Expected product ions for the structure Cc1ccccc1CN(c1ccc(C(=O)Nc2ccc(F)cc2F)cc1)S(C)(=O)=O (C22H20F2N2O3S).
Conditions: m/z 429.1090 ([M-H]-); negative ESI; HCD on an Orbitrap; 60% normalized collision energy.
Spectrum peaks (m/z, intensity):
SMALL PEAKS:
115.029, 116.050, 170.027, 195.022, 199.042, 211.042, 212.050, 219.055, 304.030
MID-SIZE PEAKS:
63.962, 78.985, 136.019, 225.045, 226.053, 239.061, 329.108
BIG PEAKS:
227.061
